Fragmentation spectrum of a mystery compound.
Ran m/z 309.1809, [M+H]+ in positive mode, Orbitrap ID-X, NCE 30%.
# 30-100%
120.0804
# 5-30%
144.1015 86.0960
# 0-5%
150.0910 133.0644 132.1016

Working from [M+H]+: M = 309.1809 - 1.0073 = 308.1736 Da.
Candidate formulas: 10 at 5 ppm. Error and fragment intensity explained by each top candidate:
C16H24N2O4 +0.1 ppm, 100%
C9H24N8O2S -2.2 ppm, 15%
C11H25ClN6O2 +2.8 ppm, 15%
C17H20N6 -4.3 ppm, 87%
C17H25FN2S +4.5 ppm, 87%
No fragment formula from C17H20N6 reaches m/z 144.1015, yet C16H24N2O4 explains it as C7H14NO2+.
C16H24N2O4 accounts for the largest share of fragment intensity and is selected (+0.1 ppm, RDBE 6).
Interpretation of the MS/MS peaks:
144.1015 C7H14NO2+, loss of C9H11NO2
120.0804 C8H10N+, loss of C8H15NO4
86.0960 C5H12N+, loss of C11H13NO4; leucine/isoleucine immonium
Portions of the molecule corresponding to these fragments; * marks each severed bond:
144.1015 *C(CC(C)C)NC(=O)C(*)O
120.0804 *C(N)Cc1ccccc1
86.0960 *NC(*)CC(C)C
Thus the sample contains Bestatin (C16H24N2O4), drawn as CC(C)CC(NC(=O)C(O)C(N)Cc1ccccc1)C(=O)O.
Identify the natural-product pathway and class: Amino acids and Peptides / Small peptides
